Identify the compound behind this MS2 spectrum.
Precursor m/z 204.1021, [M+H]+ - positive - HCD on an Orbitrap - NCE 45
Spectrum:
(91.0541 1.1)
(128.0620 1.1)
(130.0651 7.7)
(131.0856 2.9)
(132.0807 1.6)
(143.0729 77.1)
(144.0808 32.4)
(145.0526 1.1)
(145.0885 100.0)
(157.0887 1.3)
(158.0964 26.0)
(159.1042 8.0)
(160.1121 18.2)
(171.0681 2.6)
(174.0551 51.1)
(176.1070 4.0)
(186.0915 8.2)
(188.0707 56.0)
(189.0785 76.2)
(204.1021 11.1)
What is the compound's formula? C12H13NO2. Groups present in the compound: carboxylic acid; benzene ring. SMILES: CC1=Nc2cccc(C(=O)O)c2C1(C)C.
